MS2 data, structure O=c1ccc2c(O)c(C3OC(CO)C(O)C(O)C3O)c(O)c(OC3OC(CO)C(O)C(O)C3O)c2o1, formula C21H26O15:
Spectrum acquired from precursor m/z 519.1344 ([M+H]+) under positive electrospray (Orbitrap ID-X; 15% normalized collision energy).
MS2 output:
{303.0505 : 3 <C15H11O7+> / 339.0715 : 13 <C15H15O9+> / 357.0820 : 100 <C15H17O10+> / 399.0930 : 19 <C17H19O11+>}
